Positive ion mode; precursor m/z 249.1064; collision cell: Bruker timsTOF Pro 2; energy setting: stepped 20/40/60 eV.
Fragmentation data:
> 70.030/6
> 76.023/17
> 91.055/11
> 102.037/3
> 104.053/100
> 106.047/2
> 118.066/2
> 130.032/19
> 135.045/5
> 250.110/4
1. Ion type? [M+H-CH3OH]+
2. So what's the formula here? C14H20N2O2S
3. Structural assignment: COCc1ccc(CNC(=O)N2CCSCC2)cc1
